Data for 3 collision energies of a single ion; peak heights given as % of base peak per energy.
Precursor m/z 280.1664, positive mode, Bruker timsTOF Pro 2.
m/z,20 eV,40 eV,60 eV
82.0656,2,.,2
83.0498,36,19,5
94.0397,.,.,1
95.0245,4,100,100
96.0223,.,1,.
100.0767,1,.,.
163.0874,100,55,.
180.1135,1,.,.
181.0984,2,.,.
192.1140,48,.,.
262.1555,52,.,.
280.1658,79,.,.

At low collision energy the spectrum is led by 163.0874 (C9H11N2O+); at high energy, 95.0245 (C4H3N2O+) takes over.
1. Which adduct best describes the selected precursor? [M+H]+
2. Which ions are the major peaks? 262.1555 C14H20N3O2+, 192.1140 C10H14N3O+, 163.0874 C9H11N2O+, 95.0245 C4H3N2O+, 83.0498 C5H7O+
3. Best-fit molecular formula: C14H21N3O3
4. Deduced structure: O=C(NCC1(O)CCOC1)c1ccn(C2CCCC2)n1
